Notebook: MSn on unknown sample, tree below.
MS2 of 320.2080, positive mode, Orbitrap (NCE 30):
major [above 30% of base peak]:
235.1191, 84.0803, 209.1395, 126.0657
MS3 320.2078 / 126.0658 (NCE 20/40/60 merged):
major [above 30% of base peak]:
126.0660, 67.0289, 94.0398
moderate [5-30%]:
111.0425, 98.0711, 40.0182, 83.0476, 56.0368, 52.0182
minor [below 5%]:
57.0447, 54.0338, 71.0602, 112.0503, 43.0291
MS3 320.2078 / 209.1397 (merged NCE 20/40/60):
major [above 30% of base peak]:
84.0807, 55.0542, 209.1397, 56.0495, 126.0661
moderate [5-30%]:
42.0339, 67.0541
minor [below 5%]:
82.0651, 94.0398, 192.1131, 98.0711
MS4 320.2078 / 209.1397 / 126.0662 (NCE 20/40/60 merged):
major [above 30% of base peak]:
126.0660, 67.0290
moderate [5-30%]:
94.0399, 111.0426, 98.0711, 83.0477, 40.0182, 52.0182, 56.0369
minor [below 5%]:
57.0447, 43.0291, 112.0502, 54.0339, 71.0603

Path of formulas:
C16H26N5O2+, minus C11H18N2O gives C5H8N3O+
C16H26N5O2+, minus C6H9NO gives C10H17N4O+, minus C5H9N gives C5H8N3O+
Q: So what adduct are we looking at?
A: [M+H]+
Q: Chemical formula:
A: C16H25N5O2
Q: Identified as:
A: N-CYCLOPENTYL-4-[(3-METHOXYPYRAZIN-2-YL)AMINO]PIPERIDINE-1-CARBOXAMIDE
Q: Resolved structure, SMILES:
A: COc1nccnc1NC1CCN(C(=O)NC2CCCC2)CC1
